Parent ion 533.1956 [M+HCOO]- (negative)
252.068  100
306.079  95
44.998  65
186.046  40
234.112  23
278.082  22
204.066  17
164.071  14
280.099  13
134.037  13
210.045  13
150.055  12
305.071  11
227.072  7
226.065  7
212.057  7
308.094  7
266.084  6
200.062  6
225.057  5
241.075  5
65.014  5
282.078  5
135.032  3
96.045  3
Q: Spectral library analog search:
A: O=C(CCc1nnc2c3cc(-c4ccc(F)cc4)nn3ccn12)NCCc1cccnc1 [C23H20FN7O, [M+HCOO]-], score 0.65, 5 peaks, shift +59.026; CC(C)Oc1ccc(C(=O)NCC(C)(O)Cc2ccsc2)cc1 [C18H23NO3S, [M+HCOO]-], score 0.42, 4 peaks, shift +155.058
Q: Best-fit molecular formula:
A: C26H25FN6O3
Q: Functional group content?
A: amide, methoxy, benzene ring, pyrazole, aryl fluoride
Q: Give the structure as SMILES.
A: COc1ccc(C(C)NC(=O)CCc2nnc3c4cc(-c5ccc(F)cc5)nn4ccn23)cc1OC
Q: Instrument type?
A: Orbitrap ID-X
Q: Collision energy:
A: NCE 60
